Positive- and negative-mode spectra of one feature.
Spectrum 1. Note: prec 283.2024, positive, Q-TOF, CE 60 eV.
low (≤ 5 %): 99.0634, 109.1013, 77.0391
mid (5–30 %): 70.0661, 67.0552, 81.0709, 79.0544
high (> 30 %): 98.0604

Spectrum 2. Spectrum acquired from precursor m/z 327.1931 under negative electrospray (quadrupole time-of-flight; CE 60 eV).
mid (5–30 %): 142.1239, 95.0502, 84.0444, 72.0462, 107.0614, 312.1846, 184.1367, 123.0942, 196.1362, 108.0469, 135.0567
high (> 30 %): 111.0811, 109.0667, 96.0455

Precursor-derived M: 282.1951 from 283.2024 as [M+H]+, 282.1949 from 327.1931 as [M+HCOO]-.
Question: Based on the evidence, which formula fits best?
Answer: C15H26N2O3
Question: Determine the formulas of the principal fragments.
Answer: from the [M+HCOO]- precursor, 142.1239 C8H16NO-; 111.0811 C7H11O-; 109.0667 C7H9O-; 96.0455 C5H6NO-; 95.0502 C6H7O-
Question: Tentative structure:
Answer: CC1(C)CCCC1(O)CNC(=O)CC1CCCC(=O)N1
